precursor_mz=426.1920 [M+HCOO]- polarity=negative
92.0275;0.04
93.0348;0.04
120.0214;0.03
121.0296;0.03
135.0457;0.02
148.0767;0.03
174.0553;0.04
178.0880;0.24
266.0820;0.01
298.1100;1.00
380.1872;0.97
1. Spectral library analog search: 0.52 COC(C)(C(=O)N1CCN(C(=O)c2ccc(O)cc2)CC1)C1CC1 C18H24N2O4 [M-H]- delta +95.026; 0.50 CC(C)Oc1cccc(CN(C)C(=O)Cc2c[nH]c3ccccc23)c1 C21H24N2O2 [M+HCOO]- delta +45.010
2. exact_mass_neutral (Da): 381.1940
3. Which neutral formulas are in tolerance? C23H27NO4 (-0.6 ppm), C11H27F4N7OS (+1.1 ppm), C21H32FNS2 (-5.8 ppm); 56 CHNOPSFCl formulas within 10 ppm
4. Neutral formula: C23H27NO4
5. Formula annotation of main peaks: 380.1872 C23H26NO4-; 298.1100 C17H16NO4-; 178.0880 C10H12NO2-; 174.0553 C10H8NO2-; 148.0767 C9H10NO-; 93.0348 C6H5O-; 92.0275 C6H4O-
6. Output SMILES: C1(Oc2ccc(C(=O)N3CCOC(c4cccc(O)c4)C3)cc2)CCCCC1
7. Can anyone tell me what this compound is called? 3-{4-[4-(cyclohexyloxy)benzoyl]morpholin-2-yl}phenol
8. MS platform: Bruker timsTOF Pro 2
9. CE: 20/40/60 eV combined
10. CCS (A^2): 205.2
